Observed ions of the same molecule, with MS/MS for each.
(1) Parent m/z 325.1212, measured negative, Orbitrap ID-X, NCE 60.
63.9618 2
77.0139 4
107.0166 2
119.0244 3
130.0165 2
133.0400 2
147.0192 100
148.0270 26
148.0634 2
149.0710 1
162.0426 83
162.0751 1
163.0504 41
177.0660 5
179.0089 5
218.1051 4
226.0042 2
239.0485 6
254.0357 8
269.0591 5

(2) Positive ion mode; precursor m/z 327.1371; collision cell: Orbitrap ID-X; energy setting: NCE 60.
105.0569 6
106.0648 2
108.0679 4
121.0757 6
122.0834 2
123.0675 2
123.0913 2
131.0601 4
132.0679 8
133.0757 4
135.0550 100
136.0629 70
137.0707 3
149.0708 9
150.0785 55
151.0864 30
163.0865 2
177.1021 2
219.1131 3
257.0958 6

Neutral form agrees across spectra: 326.1285 from 325.1212 as [M-H]-; 326.1298 from 327.1371 as [M+H]+.
- Proposed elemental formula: C15H22N2O4S
- For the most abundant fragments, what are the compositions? from the [M+H]+ precursor, 151.0864 C8H11N2O+, 150.0785 C8H10N2O+, 149.0708 C8H9N2O+, 136.0629 C7H8N2O+, 135.0550 C7H7N2O+
- Can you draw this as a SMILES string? S(=O)(=O)(Nc1ccc2c(c1)OCC(C)(C)C(=O)N2C)C(C)C
